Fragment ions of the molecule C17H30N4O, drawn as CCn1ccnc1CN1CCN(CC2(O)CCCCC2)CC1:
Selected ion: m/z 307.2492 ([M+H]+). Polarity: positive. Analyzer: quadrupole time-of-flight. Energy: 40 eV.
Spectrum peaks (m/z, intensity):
70.0657[0.04] [C4H8N+] 81.0450[0.14] [C4H5N2+] 86.0967[0.10] [C5H12N+] 95.0606[0.03] [C5H7N2+] 95.0852[0.05] [C7H11+] 97.0763[0.39] [C5H9N2+] 98.0837[0.18] [C5H10N2+] 99.0915[0.07] [C5H11N2+] 101.1078[0.07] [C5H13N2+] 109.0764[1.00] [C6H9N2+] 112.1122[0.03] [C7H14N+] 154.1229[0.03] [C9H16NO+] 193.1707[0.25] [C12H21N2+] 211.1812[0.77] [C12H23N2O+]
